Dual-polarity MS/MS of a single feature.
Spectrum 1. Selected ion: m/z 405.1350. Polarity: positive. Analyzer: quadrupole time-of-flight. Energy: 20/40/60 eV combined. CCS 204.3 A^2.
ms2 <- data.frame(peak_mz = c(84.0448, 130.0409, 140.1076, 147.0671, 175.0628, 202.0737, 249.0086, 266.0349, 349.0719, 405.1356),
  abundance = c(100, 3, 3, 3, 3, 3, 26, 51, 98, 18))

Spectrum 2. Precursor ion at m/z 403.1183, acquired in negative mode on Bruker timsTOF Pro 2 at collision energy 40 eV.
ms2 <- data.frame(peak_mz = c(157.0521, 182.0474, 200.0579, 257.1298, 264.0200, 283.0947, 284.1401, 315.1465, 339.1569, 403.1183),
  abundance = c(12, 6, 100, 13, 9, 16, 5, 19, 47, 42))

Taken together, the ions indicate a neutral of 404.1277 from 405.1350 as [M+H]+, 404.1256 from 403.1183 as [M-H]-.
{"formula": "C17H20N6O4S", "fragments": "from the [M-H]- precursor, 339.1569 C17H19N6O2-; 283.0947 C13H11N6O2-; 257.1298 C15H17N2O2-; 200.0579 C9H6N5O-; 157.0521 C8H5N4-", "smiles": "CC(C)(C)N1CC(NC(=O)c2ccc3c(c2)S(=O)(=O)Nc2ncnn2-3)CC1=O"}
